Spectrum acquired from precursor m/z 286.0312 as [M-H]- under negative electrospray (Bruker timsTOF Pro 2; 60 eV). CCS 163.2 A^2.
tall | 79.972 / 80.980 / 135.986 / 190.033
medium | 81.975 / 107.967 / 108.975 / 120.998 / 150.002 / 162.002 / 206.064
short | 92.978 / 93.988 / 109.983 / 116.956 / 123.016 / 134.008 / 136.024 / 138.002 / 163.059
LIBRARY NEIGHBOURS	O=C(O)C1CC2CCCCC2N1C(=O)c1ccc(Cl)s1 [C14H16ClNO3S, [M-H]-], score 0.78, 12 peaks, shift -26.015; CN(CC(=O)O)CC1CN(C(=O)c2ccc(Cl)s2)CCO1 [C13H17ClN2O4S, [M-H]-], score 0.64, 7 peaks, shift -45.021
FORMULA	C12H14ClNO3S
FRAGMENTS	190.033 C10H8NOS-; 135.986 C6H2NOS-; 108.975 C5HOS-; 80.980 C4HS-; 79.972 C4S-
GROUPS	carboxylic acid, amide, piperidine, thiophene, aryl chloride
NAME	1-(5-chlorothiophene-2-carbonyl)-3-methylpiperidine-2-carboxylic acid
SMILES	CC1CCCN(C(=O)c2ccc(Cl)s2)C1C(=O)O
